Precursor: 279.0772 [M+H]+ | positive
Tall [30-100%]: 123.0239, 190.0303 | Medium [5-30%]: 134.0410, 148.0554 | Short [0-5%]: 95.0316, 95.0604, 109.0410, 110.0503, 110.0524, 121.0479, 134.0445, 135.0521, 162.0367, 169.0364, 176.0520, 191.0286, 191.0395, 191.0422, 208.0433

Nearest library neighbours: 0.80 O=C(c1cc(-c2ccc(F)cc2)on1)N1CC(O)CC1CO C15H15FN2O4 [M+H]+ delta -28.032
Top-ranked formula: C13H11FN2O4
Assigned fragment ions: 190.0303 C10H5FNO2+, 148.0554 C9H7FN+, 134.0410 C8H5FN+
Give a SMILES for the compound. O=C(O)CCNC(=O)c1cc(-c2ccc(F)cc2)on1
Title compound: 3-{[5-(4-fluorophenyl)-1,2-oxazol-3-yl]formamido}propanoic acid
Which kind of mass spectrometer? Bruker timsTOF Pro 2
CE: 40 eV
Collision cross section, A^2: 161.7
